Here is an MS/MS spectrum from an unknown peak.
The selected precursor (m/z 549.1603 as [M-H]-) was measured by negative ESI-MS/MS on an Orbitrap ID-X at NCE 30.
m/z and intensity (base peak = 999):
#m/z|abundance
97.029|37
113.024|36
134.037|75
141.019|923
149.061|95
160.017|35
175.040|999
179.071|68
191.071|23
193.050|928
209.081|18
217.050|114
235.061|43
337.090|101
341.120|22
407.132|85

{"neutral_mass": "550.1686", "precursor_ion": "C26H29O13-", "fragments": "217.050 C12H9O4-, 193.050 C10H9O4-, 175.040 C10H7O3-, 149.061 C9H9O2-, 141.019 C6H5O4-", "diagnostic_ions": "113.024 = hexuronic-acid or hexose ring fragment", "formula": "C26H30O13", "rdbe": "12", "class": "Phenylpropanoids and polyketides > Cinnamic acids and derivatives > Hydroxycinnamic acids and derivatives", "groups": "ester, lactone, phenol, alcohol, methoxy, benzene ring", "smiles": "C12(O)CCOC(=O)C1=COC(OC1OC(CO)C(O)C(OC(=O)C=Cc3ccc(O)c(OC)c3)C1O)C2C=C"}
